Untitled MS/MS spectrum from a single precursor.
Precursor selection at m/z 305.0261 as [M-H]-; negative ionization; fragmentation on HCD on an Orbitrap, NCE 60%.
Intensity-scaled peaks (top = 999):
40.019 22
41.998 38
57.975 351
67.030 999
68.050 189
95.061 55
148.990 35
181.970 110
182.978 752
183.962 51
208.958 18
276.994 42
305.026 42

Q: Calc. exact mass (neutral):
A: 306.0342
Q: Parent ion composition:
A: C13H10ClN4OS-
Q: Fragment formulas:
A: 276.994 C11H6ClN4OS-; 182.978 C7H4ClN2S-; 181.970 C7H3ClN2S-; 95.061 C5H7N2-; 67.030 C3H3N2-; 41.998 CNO-
Q: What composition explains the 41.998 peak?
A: CNO-
Q: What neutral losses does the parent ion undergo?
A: C2H4 (ethylene) to 276.994
Q: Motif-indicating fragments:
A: 41.998 = cyanate
Q: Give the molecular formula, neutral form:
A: C13H11ClN4OS
Q: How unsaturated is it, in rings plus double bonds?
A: 10
Q: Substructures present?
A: amide; benzene ring; pyrazole; thiazole; aryl chloride
Q: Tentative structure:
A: CCn1nccc1C(=O)Nc1nc2c(Cl)cccc2s1
